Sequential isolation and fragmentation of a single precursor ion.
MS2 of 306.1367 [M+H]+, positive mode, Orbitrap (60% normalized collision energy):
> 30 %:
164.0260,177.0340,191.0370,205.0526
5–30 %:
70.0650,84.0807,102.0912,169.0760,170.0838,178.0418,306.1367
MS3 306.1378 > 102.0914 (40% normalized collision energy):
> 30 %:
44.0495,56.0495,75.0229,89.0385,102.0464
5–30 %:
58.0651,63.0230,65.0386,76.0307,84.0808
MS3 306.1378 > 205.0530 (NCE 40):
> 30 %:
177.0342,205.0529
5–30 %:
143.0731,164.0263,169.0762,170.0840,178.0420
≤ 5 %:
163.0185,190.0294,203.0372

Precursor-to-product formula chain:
C16H21ClN3O+ -(C11H9ClN2)-> C5H12NO+
C16H21ClN3O+ -(C5H11NO)-> C11H10ClN2+
What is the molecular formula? C16H20ClN3O
Molecular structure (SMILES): OCCCN1CCN(c2ccnc3cc(Cl)ccc23)CC1
